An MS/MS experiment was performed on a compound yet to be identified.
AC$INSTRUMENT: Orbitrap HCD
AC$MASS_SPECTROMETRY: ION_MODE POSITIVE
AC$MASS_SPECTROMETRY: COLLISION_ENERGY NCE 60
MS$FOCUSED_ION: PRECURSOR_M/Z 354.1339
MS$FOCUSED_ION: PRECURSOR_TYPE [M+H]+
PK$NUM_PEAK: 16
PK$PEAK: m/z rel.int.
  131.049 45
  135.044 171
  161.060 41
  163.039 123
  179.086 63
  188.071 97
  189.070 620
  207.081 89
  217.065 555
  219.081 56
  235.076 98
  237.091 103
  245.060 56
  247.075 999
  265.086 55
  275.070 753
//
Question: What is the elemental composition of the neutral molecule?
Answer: C20H19NO5
Question: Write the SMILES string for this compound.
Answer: CN1Cc2c(ccc3c2OCO3)C2C(O)Cc3cc4c(cc3C21)OCO4
Question: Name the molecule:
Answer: Chelidonine
